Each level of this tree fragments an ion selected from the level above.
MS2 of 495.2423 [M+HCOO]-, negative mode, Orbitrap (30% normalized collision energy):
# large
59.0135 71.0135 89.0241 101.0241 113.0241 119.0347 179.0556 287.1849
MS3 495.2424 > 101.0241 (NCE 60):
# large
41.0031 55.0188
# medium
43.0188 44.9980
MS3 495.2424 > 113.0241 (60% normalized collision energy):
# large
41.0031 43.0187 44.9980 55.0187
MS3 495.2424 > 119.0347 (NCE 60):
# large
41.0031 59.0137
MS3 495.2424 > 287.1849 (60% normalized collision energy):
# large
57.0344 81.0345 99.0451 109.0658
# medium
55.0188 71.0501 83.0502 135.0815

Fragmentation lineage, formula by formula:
C22H39O12- -(C18H34O9)-> C4H5O3-
C22H39O12- -(C17H34O9)-> C5H5O3-
C22H39O12- -(C18H32O8)-> C4H7O4-
C22H39O12- -(C7H12O7)-> C15H27O5-
formula	C21H38O10
np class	Terpenoids > Sesquiterpenoids > Eudesmane sesquiterpenoids
smiles	OC1C(O)C(CO)OC(OC2C(C(C)(C)O)CCC3(CO)C(O)CCC(C)(O)C23)C1O
name	Dictamnoside D
